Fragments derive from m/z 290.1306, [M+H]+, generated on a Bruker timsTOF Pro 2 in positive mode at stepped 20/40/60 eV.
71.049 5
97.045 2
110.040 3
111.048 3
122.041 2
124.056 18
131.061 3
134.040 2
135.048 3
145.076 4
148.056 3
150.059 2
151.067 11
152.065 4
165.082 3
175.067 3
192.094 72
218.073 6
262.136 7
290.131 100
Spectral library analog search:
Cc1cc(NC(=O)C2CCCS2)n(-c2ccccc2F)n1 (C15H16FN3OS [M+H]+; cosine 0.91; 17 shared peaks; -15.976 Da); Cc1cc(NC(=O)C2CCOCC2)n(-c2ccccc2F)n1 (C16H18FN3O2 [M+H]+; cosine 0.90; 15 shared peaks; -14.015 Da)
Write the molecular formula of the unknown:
C15H16FN3O2
Fragmentation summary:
262.136 C14H17FN3O+; 218.073 C11H9FN3O+; 192.094 C10H11FN3+
Q: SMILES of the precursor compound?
Cc1cc(NC(=O)C2CCCO2)n(-c2ccccc2F)n1
